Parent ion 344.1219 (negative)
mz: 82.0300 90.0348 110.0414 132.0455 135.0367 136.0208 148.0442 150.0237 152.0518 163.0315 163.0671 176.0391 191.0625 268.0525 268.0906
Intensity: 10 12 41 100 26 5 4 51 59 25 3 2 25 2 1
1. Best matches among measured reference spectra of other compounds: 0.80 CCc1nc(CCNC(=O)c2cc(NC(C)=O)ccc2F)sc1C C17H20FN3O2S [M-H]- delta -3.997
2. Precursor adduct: [M-H]-
3. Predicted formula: C18H17F2N3O2
4. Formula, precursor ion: C18H16F2N3O2-
5. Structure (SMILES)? CC(=O)Nc1ccc(F)c(C(=O)Nc2ccc(F)cc2NC2CC2)c1
6. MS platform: Bruker timsTOF Pro 2
7. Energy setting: 40 eV
8. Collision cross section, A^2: 185.4
